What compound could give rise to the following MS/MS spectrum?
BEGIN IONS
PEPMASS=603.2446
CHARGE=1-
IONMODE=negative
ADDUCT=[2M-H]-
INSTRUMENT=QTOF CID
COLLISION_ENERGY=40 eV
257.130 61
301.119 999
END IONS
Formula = C16H18N2O4
Smiles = Cn1cc(C(=O)N2CCOCC2CC(=O)O)c2ccccc21
